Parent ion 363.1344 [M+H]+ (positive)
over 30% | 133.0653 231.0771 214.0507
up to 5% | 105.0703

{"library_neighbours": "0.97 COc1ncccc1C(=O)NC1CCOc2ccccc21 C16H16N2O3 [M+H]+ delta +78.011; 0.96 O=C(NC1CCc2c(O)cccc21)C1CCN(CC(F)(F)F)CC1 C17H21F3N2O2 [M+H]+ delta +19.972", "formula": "C21H18N2O4", "precursor_ion": "C21H19N2O4+", "fragments": "231.0771 C12H11N2O3+, 214.0507 C12H8NO3+, 133.0653 C9H9O+, 105.0703 C8H9+", "smiles": "O=C(NC1CCOc2ccccc21)c1cccc(NC(=O)c2ccco2)c1", "instrument": "Bruker timsTOF Pro 2", "collision_energy": "20 eV", "ccs": "203.1"}
